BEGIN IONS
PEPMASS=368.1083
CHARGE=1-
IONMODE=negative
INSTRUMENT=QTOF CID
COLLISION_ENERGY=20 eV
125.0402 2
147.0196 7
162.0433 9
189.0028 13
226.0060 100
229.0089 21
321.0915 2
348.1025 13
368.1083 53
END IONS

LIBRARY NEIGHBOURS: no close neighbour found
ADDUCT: [M-H]-
NEUTRAL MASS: 369.1159
CANDIDATE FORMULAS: C16H20FN3O4S (-0.8 ppm), C10H19F4N3O7 (-0.9 ppm), C9H23ClF2N5O4P (+3.1 ppm); 102 CHNOPSFCl formulas within 10 ppm
FORMULA: C16H20FN3O4S
PRECURSOR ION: C16H19FN3O4S-
NEUTRAL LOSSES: FH (hydrogen fluoride) to 348.1025
SMILES: COc1ccc(S(=O)(=O)Nc2nnc(CC3CCCCC3)o2)c(F)c1
